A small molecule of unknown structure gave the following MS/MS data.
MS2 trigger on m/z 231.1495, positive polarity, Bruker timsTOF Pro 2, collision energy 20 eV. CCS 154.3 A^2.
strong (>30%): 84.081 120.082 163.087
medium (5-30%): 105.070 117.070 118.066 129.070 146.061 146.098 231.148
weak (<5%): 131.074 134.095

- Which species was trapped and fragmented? [M+H-H2O]+
- Determine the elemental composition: C14H20N2O2
- Name: 1-{[3-(hydroxymethyl)phenyl]methyl}-3-(3-methylcyclobutyl)urea
- Putative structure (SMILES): CC1CC(NC(=O)NCc2cccc(CO)c2)C1
